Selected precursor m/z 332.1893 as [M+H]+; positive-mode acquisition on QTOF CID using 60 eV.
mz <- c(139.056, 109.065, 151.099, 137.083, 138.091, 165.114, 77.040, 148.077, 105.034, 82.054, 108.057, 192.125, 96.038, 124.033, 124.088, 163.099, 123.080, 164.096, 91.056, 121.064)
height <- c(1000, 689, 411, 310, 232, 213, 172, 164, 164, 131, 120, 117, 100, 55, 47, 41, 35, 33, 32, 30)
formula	C17H22FN5O
smiles	COc1ccc(CN2CCN(c3cc(C)nc(N)n3)CC2)cc1F
